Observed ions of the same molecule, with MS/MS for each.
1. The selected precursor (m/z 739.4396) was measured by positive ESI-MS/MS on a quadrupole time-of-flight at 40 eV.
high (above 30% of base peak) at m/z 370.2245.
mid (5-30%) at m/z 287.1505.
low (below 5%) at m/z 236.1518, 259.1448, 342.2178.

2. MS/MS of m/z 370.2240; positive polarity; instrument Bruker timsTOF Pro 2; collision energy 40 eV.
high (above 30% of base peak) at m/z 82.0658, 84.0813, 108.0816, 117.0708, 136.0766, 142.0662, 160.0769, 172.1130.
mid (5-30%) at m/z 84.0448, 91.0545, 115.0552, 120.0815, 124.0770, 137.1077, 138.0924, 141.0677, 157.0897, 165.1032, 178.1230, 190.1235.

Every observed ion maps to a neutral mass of 369.2162 from 739.4396 as [2M+H]+, 369.2167 from 370.2240 as [M+H]+.
1. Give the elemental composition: C20H27N5O2
2. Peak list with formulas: from the [2M+H]+ precursor, 370.2245 C20H28N5O2+; 287.1505 C15H19N4O2+; 236.1518 C11H18N5O+
3. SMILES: Cc1c(C(=O)N2CCOC(C)(c3ccccc3)C2)nnn1C1CCNCC1
4. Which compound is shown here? 2-methyl-4-[5-methyl-1-(piperidin-4-yl)-1H-1,2,3-triazole-4-carbonyl]-2-phenylmorpholine
